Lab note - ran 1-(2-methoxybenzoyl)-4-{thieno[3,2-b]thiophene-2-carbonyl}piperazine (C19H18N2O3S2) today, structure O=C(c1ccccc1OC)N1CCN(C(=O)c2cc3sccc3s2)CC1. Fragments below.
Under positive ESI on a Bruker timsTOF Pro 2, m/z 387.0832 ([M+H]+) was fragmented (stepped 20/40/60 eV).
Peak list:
# over 30%
135.045
# 5 to 30%
77.039, 166.963
# up to 5%
92.026, 387.083
